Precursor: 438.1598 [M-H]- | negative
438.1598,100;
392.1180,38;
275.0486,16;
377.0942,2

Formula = C22H25N5O3S
Precursor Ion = C22H24N5O3S-
Fragments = 392.1180 C20H18N5O2S-; 275.0486 C13H11N2O3S-
Smiles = CCOC(=O)c1[nH]c2ccc(OC)cc2c1NC(=S)N1CCN(c2ccccn2)CC1
Name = ETHYL 5-METHOXY-3-{[4-(PYRIDIN-2-YL)PIPERAZINE-1-CARBOTHIOYL]AMINO}-1H-INDOLE-2-CARBOXYLATE
Instrument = Orbitrap ID-X
Collision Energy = 20% (normalized)
